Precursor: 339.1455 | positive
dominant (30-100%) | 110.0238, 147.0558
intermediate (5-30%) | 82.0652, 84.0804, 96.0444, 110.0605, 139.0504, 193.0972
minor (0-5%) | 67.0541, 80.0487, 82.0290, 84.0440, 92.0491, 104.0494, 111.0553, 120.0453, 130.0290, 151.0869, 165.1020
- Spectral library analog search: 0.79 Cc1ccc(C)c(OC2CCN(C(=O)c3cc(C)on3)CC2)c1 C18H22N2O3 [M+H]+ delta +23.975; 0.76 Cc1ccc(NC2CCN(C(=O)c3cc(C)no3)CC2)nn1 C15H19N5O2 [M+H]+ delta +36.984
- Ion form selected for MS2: [M+H]+
- Molecule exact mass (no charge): 338.1379
- Molecular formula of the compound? C18H18N4O3
- Calculated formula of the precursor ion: C18H19N4O3+
- Can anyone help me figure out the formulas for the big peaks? 147.0558 C8H7N2O+; 139.0504 C6H7N2O2+; 110.0238 C5H4NO2+
- Fingerprint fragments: 84.0804 = tetrahydropyridinium (piperidine type)
- Identify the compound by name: 3-[1-(5-methyl-1,2-oxazole-3-carbonyl)piperidin-4-yl]-3,4-dihydroquinazolin-4-one
- Elucidated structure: Cc1cc(C(=O)N2CCC(n3cnc4ccccc4c3=O)CC2)no1
- Which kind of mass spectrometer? Bruker timsTOF Pro 2
- Energy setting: 40 eV
- CCS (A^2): 177.4
